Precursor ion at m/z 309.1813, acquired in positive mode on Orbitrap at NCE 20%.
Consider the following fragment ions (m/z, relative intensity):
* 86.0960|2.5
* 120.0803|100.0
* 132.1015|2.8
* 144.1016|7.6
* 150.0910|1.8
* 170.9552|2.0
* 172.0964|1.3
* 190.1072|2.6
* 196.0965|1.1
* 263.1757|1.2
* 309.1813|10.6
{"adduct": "[M+H]+", "formula": "C16H24N2O4", "fragments": "144.1016 C7H14NO2+, 120.0803 C8H10N+", "diagnostic_ions": "86.0960 = leucine/isoleucine immonium", "np_class": "Amino acids and Peptides; Small peptides; Dipeptides", "smiles": "CC(C)CC(NC(=O)C(O)C(N)Cc1ccccc1)C(=O)O", "name": "Bestatin"}
